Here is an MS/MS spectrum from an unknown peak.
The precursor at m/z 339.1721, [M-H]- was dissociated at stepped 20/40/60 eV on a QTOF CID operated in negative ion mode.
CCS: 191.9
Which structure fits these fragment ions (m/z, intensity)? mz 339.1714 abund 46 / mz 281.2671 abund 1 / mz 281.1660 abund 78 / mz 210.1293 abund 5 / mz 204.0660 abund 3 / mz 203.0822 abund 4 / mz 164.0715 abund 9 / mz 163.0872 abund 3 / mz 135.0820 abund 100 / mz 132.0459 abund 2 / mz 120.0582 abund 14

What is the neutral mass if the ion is [M-H]-? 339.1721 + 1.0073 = 340.1794 Da.
Mass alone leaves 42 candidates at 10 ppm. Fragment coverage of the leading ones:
C17H25FN2O4 -1.3 ppm, 97%
C20H24N2O3 +2.0 ppm, 100%
C15H25ClN6O +4.5 ppm, 97%
C14H25N6O2P +5.0 ppm, 100%
C13H21FN8O2 +6.5 ppm, 100%
Tie-break: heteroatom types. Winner C20H24N2O3 (+2.0 ppm, RDBE 10); runner-up C14H25N6O2P needs more element kinds.
Key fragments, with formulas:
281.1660 C18H21N2O-, loss of C2H2O2
210.1293 C15H16N-, loss of C5H7NO3
164.0715 C9H10NO2-, loss of C11H13NO
135.0820 C9H11O-, loss of C11H12N2O2
120.0582 C8H8O-, loss of C12H15N2O2
Each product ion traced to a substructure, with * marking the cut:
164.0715 *NC(=O)COc1cc(C)ccc1*
135.0820 *Oc1cc(C)ccc1CC
Assigned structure CCNC(=O)c1cccc(NC(=O)COc2cc(C)ccc2CC)c1; molecular formula C20H24N2O3.
